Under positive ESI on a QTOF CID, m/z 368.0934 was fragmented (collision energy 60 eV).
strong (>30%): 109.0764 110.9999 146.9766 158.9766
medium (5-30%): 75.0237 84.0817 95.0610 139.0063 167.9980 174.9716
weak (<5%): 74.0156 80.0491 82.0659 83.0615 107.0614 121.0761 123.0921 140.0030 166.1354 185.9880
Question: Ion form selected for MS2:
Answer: [M+H]+
Question: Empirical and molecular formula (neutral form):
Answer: C17H19Cl2N3O2
Question: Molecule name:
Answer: 2-(2,3-dichlorophenyl)-2-[4-(1-methyl-1H-pyrazol-5-yl)piperidin-1-yl]acetic acid
Question: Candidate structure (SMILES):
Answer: c1cnn(C)c1C1CCN(C(C(=O)O)c2cccc(Cl)c2Cl)CC1
